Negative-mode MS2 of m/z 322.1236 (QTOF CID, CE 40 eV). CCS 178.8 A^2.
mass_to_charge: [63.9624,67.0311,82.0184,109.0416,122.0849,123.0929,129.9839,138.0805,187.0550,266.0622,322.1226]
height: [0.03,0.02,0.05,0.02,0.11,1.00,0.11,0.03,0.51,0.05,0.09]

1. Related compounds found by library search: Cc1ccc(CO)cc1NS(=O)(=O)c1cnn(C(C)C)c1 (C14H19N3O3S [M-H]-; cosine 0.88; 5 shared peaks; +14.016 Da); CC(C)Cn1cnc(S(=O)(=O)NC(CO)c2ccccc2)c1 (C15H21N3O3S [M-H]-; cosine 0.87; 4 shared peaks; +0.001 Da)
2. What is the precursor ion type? [M-H]-
3. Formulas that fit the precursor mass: C15H18F5NO (+0.1 ppm), C15H19ClFN5 (-1.3 ppm), C15H21N3O3S (+1.6 ppm), C14H24Cl2FN3 (-7.0 ppm), C15H18FN3O4 (+8.5 ppm); 42 CHNOPSFCl formulas within 10 ppm
4. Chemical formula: C15H21N3O3S
5. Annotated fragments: 266.0622 C11H12N3O3S-, 129.9839 C3H2N2O2S-, 123.0929 C7H11N2-, 122.0849 C7H10N2-
6. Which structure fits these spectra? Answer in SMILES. c1cc(CO)cc(NS(=O)(=O)c2cn(C(C)CC)cn2)c1C
